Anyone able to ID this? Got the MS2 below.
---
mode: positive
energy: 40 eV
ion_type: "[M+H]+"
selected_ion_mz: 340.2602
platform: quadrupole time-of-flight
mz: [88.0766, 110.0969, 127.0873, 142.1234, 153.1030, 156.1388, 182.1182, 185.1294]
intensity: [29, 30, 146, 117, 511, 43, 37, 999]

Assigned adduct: [M+H]+. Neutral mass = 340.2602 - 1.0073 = 339.2529 Da.
10 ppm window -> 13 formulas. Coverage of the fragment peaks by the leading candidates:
C11H33N9OS +0.1 ppm, 61%
C18H33N3O3 +2.2 ppm, 98%
C23H33NO -9.7 ppm, 10%
Record: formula C18H33N3O3; mass accuracy +2.2 ppm; RDBE 4; chosen by fragment support.
With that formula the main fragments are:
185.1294 C9H17N2O2+, loss of C9H17NO
156.1388 C9H18NO+, loss of C9H16N2O2
153.1030 C8H13N2O+, loss of C10H21NO2
142.1234 C8H16NO+, loss of C10H18N2O2
127.0873 C6H11N2O+, loss of C12H23NO2
Conclusion: N-{[1-(2-methoxyethyl)pyrrolidin-2-yl]methyl}-3-oxa-9-azaspiro[5.5]undecane-9-carboxamide, C18H33N3O3, COCCN1CCCC1CNC(=O)N1CCC2(CCOCC2)CC1.
